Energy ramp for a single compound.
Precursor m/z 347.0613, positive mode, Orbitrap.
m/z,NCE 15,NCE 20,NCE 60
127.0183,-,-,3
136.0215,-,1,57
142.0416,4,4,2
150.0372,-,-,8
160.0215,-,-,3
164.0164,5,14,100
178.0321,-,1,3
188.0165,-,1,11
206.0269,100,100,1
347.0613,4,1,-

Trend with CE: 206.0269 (C10H8NO2S+) dominant early, 164.0164 (C8H6NOS+) dominant late.
Question: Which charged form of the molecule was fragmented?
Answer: [M+H]+
Question: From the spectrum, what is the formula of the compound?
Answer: C17H15ClN2O2S
Question: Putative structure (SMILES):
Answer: CN(C(=O)CC1Sc2ccccc2NC1=O)c1ccc(Cl)cc1
